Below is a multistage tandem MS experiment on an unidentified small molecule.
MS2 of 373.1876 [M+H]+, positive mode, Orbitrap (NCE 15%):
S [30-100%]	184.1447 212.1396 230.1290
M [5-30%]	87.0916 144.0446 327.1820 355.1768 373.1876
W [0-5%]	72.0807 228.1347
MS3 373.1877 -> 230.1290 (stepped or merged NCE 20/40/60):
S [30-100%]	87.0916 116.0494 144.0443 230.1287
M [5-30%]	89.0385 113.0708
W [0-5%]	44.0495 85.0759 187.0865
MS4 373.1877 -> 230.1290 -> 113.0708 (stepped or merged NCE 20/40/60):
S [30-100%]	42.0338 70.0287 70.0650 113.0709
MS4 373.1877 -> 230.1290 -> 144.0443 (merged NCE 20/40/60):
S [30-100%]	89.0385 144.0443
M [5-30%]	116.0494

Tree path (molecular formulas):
C19H25N4O4+ -(C6H9NO3)-> C13H16N3O+ -(C8H7N)-> C5H9N2O+
C19H25N4O4+ -(C6H9NO3)-> C13H16N3O+ -(C4H10N2)-> C9H6NO+
- Anyone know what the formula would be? C19H24N4O4
- SMILES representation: CC(C)C(NC(=O)N1CCN(C(=O)c2cc3ccccc3[nH]2)CC1)C(=O)O
- Any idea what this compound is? N-{[4-(1H-indol-2-ylcarbonyl)piperazin-1-yl]carbonyl}-L-valine
